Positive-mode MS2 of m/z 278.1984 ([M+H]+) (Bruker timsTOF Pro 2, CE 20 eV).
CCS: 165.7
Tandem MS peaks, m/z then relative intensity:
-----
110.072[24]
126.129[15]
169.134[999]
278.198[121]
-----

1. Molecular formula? C14H23N5O
2. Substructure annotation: tertiary amine, urea, piperidine
3. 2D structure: C(NC(=O)NCc1cnccn1)C1CCN(CC)CC1
